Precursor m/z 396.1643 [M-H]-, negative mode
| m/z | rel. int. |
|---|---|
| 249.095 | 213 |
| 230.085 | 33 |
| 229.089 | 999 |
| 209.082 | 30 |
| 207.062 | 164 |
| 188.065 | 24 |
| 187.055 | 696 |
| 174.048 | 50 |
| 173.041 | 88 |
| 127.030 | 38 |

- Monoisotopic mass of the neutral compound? 397.1714
- Which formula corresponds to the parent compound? C21H21F2N5O
- Which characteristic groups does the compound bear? urea; benzene ring; aryl fluoride
- Any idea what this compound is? 3-[(2,3-difluorophenyl)methyl]-N-(2-phenylethyl)-5H,6H,7H,8H-[1,2,4]triazolo[4,3-a]pyrazine-7-carboxamide
- Canonical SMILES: c1(F)c(F)cccc1Cc1nnc2n1CCN(C(=O)NCCc1ccccc1)C2
- Which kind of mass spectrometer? Bruker timsTOF Pro 2
- Energy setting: 40 eV
- CCS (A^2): 194.2
